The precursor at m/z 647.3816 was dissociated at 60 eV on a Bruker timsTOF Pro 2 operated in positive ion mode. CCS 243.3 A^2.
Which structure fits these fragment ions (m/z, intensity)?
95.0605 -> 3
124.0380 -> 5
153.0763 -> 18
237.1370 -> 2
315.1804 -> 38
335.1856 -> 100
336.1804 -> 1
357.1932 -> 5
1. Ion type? [2M+Na]+
2. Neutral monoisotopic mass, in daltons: 312.1962
3. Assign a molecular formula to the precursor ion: C30H50F2N8NaO4+
4. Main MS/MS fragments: 335.1856 C15H25FN4NaO2+, 124.0380 C4H7NNaO2+
5. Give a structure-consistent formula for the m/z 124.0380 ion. C4H7NNaO2+
6. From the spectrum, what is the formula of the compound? C15H25FN4O2
7. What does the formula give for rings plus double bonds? 5
8. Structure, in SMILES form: CCOCC(=O)N(C)CC1CC(F)CN1Cc1cnn(C)c1
